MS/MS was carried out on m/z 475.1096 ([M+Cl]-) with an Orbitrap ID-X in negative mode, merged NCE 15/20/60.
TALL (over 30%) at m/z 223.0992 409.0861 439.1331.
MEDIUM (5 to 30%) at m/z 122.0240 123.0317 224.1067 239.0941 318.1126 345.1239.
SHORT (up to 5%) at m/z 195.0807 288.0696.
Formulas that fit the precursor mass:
C23H24N2O5S (-0.9 ppm), C17H30Cl2N4O3S (-3.1 ppm), C16H29N2O8PS (+4.5 ppm); 134 CHNOPSFCl formulas within 5 ppm
What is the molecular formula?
C23H24N2O5S
Which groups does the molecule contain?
amide; methoxy; aniline nitrogen; sulfonamide; benzene ring
So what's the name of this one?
N-[4-[(2,5-dimethoxyphenyl)sulfamoyl]phenyl]-3-phenylpropanamide
Structure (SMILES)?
COc1ccc(OC)c(NS(=O)(=O)c2ccc(NC(=O)CCc3ccccc3)cc2)c1
